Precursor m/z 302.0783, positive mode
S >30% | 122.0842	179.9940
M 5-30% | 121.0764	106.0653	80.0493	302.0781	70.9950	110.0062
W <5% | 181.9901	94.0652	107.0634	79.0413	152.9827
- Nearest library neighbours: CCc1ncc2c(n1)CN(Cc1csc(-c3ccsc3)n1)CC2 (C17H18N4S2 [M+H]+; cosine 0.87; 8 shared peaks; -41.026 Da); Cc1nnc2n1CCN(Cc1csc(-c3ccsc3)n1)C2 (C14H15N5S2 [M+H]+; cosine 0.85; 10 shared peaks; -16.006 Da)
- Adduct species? [M+H]+
- Monoisotopic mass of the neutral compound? 301.0707
- What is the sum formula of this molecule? C15H15N3S2
- Tentative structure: CC(NCc1csc(-c2cccs2)n1)c1ccncc1
- Instrument: Bruker timsTOF Pro 2
- Which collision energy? 20/40/60 eV combined
- Collision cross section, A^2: 162.5
